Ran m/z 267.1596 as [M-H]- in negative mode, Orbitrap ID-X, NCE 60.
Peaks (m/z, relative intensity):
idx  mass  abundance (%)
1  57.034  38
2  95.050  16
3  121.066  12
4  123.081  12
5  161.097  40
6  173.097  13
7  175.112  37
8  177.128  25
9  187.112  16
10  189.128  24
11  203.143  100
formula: C15H24O4
smiles: C=C(C(=O)O)C1CCC2(C)CCC(O)C(C)(O)C2C1
name: 3alpha-hydroxyilicic acid
main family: Asteraceae
